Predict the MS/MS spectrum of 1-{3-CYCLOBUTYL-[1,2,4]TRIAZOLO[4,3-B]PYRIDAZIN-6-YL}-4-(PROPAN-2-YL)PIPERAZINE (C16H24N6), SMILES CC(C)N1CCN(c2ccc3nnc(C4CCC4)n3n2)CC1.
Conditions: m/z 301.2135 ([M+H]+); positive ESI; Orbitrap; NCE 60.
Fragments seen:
ABUNDANT, 30-100%: 188.093 [C9H10N5+],216.125 [C11H14N5+]
LESS ABUNDANT, 5-30%: 44.050 [C2H6N+],231.136 [C11H15N6+],107.060,162.078 [C7H8N5+],86.096 [C5H12N+],147.067 [C7H7N4+]
